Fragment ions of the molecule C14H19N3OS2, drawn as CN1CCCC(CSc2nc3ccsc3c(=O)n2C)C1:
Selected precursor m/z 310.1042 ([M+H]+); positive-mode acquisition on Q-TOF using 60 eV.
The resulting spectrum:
strong (>30%): 112.113 [C7H14N+]
medium (5-30%): 69.070 [C5H9+] 70.065 [C4H8N+] 82.065 [C5H8N+] 84.081 [C5H10N+] 96.081 [C6H10N+] 97.088 [C6H11N+] 110.098 [C7H12N+]
weak (<5%): 77.038 [C6H5+] 79.055 [C6H7+] 81.069 [C6H9+] 95.073 [C6H9N+] 113.039 144.086 [C7H14NS+] 167.027
CCS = 165.3
